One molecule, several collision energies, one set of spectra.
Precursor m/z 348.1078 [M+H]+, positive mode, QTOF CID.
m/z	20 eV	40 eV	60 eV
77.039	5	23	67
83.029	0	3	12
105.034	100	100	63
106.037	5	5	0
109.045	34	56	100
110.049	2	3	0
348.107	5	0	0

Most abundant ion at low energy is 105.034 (C7H5O+); at high energy it is 109.045 (C7H6F+).
Key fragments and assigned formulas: 109.045 C7H6F+, 105.034 C7H5O+, 77.039 C6H5+. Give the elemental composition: C18H18FNO3S. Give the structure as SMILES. C1C(N(Cc2ccccc2F)C(=O)c2ccccc2)CCS1(=O)=O. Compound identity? N-(1,1-dioxo-1lambda6-thiolan-3-yl)-N-[(2-fluorophenyl)methyl]benzamide.
